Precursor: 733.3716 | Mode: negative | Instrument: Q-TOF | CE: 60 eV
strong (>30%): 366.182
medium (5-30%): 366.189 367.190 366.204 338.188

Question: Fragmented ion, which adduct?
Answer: [2M-H]-
Question: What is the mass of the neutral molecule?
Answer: 367.1896
Question: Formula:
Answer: C21H25N3O3
Question: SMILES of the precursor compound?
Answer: Cc1cc(C(=O)Nc2ccc3c(c2)NC(=O)CO3)c(C)n1C1CCCCC1
Question: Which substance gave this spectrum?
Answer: 1-cyclohexyl-2,5-dimethyl-N-(3-oxo-3,4-dihydro-2H-1,4-benzoxazin-6-yl)-1H-pyrrole-3-carboxamide
